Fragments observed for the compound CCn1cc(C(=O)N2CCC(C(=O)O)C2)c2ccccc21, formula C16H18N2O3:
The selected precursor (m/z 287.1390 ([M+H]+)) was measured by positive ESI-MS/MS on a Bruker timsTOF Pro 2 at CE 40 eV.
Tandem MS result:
```
172.0765/1.000,
157.0526/0.032,
144.0810/0.032,
144.0450/0.223,
124.0400/0.033,
116.0503/0.051,
96.0447/0.031,
70.0652/0.101
```
Collision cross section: 167.0
